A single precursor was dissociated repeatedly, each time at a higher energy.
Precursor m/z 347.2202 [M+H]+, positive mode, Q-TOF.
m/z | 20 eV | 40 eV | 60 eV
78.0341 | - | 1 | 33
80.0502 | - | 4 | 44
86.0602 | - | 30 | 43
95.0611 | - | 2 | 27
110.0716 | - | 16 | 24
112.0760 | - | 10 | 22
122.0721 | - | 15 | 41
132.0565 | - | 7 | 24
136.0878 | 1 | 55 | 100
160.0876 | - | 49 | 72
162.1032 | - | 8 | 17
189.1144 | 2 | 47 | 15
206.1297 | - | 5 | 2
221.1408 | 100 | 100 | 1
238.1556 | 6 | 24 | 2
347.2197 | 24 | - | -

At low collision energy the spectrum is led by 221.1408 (C11H17N4O+); at high energy, 136.0878 (C7H10N3+) takes over.
Dominant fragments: 238.1556 C12H20N3O2+, 221.1408 C11H17N4O+, 189.1144 C10H13N4+, 162.1032 C9H12N3+, 160.0876 C9H10N3+, 136.0878 C7H10N3+, 132.0565 C7H6N3+, 122.0721 C6H8N3+
Candidate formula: C17H26N6O2
Structure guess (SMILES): COC1CC(c2nc(C3CC3)n[nH]2)N(Cc2noc(C(C)(C)C)n2)C1
